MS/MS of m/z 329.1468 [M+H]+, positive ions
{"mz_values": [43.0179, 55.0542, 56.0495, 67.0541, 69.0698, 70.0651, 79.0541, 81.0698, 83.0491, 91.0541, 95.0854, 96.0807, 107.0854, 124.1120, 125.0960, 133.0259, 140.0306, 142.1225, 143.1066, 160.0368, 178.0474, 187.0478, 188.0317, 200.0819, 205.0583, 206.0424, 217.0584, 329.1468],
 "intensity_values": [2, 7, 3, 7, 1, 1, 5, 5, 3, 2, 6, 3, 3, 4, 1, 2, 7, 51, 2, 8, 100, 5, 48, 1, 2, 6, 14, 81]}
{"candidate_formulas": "C16H19F3N2O2 (-1.0 ppm), C12H26FN2O3PS (+2.9 ppm), C9H16F4N8O (+3.7 ppm), C12H29N2O2PS2 (-3.9 ppm), C13H20F4N2O3 (-4.5 ppm); 26 CHNOPSFCl formulas within 5 ppm", "formula": "C16H19F3N2O2", "smiles": "O=C(Cc1cc(C(F)(F)F)ccn1)N1CC(C2CCOCC2)C1", "instrument": "Orbitrap ID-X", "collision_energy": "merged NCE 20/30/60"}
